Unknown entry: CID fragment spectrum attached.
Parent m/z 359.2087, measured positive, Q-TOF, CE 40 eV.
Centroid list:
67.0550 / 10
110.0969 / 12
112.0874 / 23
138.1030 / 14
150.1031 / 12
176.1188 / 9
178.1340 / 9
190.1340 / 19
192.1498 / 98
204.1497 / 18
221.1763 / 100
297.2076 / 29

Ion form [M+H]+; neutral M computed as 359.2087 - 1.0073 = 358.2014.
Accurate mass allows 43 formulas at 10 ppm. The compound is C19H26N4O3 (+2.6 ppm, 9 rings plus double bonds).
Consistent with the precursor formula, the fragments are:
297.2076 C18H25N4+, loss of CH2O3
221.1763 C12H21N4+, loss of C7H6O3
204.1497 C12H18N3+, loss of C7H9NO3
192.1498 C11H18N3+, loss of C8H9NO3
190.1340 C11H16N3+, loss of C8H11NO3
150.1031 C8H12N3+, loss of C11H15NO3
138.1030 C7H12N3+, loss of C12H15NO3
112.0874 C5H10N3+, loss of C14H17NO3
110.0969 C7H12N+, loss of C12H15N3O3
Candidate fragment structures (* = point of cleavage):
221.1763 *N1CC(c2nc(C(C)C)n[nH]2)C(C2CC2)C1
204.1497 *CC(c1nc(C(C)C)n[nH]1)C(C*)C1CC1
138.1030 *CC(*)c1nc(C(C)C)n[nH]1
112.0874 *c1nc(C(C)C)n[nH]1
In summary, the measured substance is CC(C)c1n[nH]c(C2CN(C(=O)C3(C(=O)O)CC=CC3)CC2C2CC2)n1, of composition C19H26N4O3.
